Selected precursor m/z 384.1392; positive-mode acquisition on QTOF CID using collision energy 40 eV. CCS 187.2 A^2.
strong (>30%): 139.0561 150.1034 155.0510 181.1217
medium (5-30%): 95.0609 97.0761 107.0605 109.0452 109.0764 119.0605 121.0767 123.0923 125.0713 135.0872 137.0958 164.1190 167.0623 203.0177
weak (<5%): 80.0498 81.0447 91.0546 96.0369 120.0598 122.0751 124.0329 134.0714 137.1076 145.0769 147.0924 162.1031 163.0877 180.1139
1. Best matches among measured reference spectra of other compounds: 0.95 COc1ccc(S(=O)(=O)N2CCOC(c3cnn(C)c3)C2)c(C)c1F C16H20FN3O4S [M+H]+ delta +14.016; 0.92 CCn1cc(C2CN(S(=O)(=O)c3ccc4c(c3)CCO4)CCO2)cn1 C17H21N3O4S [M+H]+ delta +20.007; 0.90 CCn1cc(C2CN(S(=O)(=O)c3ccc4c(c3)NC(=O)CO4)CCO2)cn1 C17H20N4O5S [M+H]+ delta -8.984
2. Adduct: [M+H]+
3. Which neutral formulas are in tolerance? C11H21F4N3O7 (+0.9 ppm), C17H22FN3O4S (+1.1 ppm), C28H17NO (+2.4 ppm), C20H18F5NO (+2.8 ppm), C13H26F4NO3PS (+3.2 ppm); 113 CHNOPSFCl formulas within 10 ppm
4. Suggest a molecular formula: C17H22FN3O4S
5. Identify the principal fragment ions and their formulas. 203.0177 C8H8FO3S+, 139.0561 C8H8FO+, 125.0713 C6H9N2O+, 119.0605 C7H7N2+, 109.0764 C6H9N2+
6. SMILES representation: CCn1cc(C2CN(S(=O)(=O)c3ccc(OC)c(F)c3C)CCO2)cn1
7. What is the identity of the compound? 2-(1-ethyl-1H-pyrazol-4-yl)-4-(3-fluoro-4-methoxy-2-methylbenzenesulfonyl)morpholine
